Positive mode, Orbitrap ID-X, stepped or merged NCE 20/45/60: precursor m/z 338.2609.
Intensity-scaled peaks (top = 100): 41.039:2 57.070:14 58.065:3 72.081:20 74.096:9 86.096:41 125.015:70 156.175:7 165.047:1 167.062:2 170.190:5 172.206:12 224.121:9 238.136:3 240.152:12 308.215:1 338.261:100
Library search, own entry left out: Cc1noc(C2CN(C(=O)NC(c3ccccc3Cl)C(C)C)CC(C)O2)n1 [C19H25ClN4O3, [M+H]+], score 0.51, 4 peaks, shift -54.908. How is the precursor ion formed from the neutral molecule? [M]+. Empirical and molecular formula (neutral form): C21H37ClN+. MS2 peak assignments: 125.015 C7H6Cl+; 86.096 C5H12N+; 72.081 C4H10N+. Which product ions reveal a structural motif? 125.015 = chlorobenzyl, 57.070 = butyl cation. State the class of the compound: Benzenoids > Benzene and substituted derivatives > Phenylbutylamines. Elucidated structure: CCCCCCC[N+](CC)(CC)CCCCc1ccc(Cl)cc1. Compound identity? Clofilium.
